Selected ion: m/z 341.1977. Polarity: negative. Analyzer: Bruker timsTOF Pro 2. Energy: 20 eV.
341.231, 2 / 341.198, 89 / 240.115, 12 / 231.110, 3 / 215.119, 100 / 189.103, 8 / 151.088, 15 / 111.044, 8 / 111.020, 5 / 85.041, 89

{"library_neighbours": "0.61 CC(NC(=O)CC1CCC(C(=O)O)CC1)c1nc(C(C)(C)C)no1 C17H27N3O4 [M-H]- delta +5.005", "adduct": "[M-H]-", "candidate_formulas": "C16H30ClF3N2 (0.0 ppm), C19H26N4O2 (-1.8 ppm), C16H27FN4O3 (-5.1 ppm), C17H31N2O3P (-6.6 ppm); 33 CHNOPSFCl formulas within 10 ppm", "formula": "C19H26N4O2", "fragments": "215.119 C13H15N2O-, 151.088 C8H11N2O-, 85.041 C3H5N2O-", "smiles": "CC(NC(=O)NC1CC(c2ccccc2)C1)c1nc(C(C)(C)C)no1"}
